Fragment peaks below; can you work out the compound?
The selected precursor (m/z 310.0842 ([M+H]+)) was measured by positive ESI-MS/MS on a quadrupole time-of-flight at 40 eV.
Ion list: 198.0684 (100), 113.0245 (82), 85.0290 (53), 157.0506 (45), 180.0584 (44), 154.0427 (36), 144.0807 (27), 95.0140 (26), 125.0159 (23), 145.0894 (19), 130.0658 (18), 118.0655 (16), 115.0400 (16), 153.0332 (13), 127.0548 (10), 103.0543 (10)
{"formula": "C15H16ClNO4", "smiles": "O=C(O)C1CC1C(=O)N1CCOC(c2ccccc2Cl)C1"}
